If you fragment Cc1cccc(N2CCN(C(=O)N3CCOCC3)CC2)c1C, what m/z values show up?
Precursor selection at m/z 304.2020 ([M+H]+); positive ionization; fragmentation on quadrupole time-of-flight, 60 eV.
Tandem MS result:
mz,intensity
70.0288,100
79.0545,2
91.0544,3
103.0550,2
105.0698,8
114.0551,21
117.0574,9
130.0655,9
131.0732,18
132.0812,30
134.0968,3
144.0813,7
145.0881,5
146.0964,14
148.1131,6
157.0914,3
158.0961,2
173.1074,4
187.1233,2
188.1324,2
Ion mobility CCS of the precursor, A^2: 171.9
